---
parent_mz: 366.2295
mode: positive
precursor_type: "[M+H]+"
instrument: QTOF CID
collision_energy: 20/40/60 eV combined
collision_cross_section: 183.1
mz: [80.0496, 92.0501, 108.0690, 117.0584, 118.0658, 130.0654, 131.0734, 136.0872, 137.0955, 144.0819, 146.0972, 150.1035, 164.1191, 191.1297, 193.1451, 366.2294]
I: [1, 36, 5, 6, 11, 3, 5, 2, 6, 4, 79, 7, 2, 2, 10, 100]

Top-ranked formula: C21H27N5O. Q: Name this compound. 2,4-dimethyl-6-{4-[1-(pyridin-3-yl)cyclopentanecarbonyl]piperazin-1-yl}pyrimidine. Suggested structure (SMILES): Cc1cc(N2CCN(C(=O)C3(c4cccnc4)CCCC3)CC2)nc(C)n1.
